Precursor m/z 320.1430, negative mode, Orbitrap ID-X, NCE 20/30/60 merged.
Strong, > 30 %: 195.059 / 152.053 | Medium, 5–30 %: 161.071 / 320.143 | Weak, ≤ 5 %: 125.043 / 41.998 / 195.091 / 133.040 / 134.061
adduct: [M-H]-
formula: C16H23N3O2S
smiles: NC(=O)c1c(NC(=O)NC2CCCCC2)sc2c1CCCC2
